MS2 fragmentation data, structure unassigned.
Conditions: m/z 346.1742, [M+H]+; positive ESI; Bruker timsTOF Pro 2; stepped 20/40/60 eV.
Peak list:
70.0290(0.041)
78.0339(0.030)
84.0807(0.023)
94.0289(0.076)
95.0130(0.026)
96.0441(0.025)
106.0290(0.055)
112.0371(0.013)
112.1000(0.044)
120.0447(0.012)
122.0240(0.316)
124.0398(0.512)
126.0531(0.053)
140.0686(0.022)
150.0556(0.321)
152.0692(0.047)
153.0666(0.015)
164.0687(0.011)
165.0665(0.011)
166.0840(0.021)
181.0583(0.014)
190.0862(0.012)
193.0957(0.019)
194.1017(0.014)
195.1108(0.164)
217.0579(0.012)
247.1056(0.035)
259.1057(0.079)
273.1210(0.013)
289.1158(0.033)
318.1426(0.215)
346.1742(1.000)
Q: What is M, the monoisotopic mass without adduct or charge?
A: 345.1664
Q: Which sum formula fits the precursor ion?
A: C16H23F3N3O2+
Q: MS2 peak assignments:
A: 318.1426 C14H19F3N3O2+; 195.1108 C8H14F3N2+; 150.0556 C8H8NO2+; 124.0398 C6H6NO2+; 122.0240 C6H4NO2+
Q: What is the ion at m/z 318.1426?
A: C14H19F3N3O2+
Q: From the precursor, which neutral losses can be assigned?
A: C2H4 (ethylene) to 318.1426
Q: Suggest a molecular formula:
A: C16H22F3N3O2
Q: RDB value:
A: 6
Q: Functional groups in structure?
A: amide, tertiary amine, pyridine, trifluoromethyl
Q: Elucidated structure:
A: CCOc1ccc(C(=O)N2CCN(CC(F)(F)F)CC(C)C2)cn1
